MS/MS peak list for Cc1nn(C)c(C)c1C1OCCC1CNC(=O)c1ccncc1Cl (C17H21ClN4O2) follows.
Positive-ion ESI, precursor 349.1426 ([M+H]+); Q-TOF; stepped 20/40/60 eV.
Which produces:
strong (>30%): 83.050 [C5H7O+] 111.092 [C6H11N2+] 139.990 [C6H3ClNO+] 239.059 [C11H12ClN2O2+]
medium (5-30%): 111.995 [C5H3ClN+] 181.134 [C10H17N2O+] 193.134 [C11H17N2O+] 349.143 [C17H22ClN4O2+]
